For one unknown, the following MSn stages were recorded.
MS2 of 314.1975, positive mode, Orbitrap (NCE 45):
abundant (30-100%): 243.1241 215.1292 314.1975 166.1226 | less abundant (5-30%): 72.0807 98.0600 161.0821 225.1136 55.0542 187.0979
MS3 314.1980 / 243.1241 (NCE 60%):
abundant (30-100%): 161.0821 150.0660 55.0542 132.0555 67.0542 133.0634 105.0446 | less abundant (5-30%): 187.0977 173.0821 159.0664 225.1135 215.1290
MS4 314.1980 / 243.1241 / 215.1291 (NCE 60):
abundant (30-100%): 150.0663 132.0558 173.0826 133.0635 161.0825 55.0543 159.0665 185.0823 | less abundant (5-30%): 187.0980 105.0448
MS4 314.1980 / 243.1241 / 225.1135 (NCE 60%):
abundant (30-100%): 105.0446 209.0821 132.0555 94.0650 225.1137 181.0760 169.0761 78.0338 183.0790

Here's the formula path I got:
C17H24N5O+, minus C4H9N gives C13H15N4O+, minus CO gives C12H15N4+
C17H24N5O+, minus C4H9N gives C13H15N4O+, minus H2O gives C13H13N4+
- Adduct: [M+H]+
- Anyone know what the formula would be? C17H23N5O
- What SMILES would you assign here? Cn1ncc2c(N3CCC(C(=O)N4CCCC4)CC3)ccnc21
- Structure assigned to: 1-{1-methyl-1H-pyrazolo[3,4-b]pyridin-4-yl}-4-(pyrrolidine-1-carbonyl)piperidine
